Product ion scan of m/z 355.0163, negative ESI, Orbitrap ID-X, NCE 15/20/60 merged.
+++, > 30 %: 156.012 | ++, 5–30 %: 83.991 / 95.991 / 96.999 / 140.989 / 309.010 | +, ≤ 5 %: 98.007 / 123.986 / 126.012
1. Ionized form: [M+HCOO]-
2. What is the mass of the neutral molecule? 310.0179
3. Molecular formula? C13H11ClN2O3S
4. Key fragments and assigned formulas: 309.010 C13H10ClN2O3S-, 156.012 C6H6NO2S-, 96.999 C4H3NS-, 95.991 C4H2NS-
5. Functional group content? ester, methoxy, urea, benzene ring, thiophene, aryl chloride
6. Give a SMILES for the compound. COC(=O)c1sccc1NC(=O)Nc1ccc(Cl)cc1
